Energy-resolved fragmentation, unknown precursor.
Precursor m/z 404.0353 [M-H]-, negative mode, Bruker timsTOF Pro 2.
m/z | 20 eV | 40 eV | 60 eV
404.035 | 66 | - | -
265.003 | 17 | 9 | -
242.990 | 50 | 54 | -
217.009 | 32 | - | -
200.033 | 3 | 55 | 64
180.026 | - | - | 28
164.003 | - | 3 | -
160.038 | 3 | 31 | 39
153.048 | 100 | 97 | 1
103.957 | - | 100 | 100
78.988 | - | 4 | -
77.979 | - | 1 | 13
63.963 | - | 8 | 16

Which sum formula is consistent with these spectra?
C17H15ClF3NO3S
Proposed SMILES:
CC(c1ccc(Cl)cc1)S(=O)(=O)CC(=O)Nc1ccc(C(F)(F)F)cc1
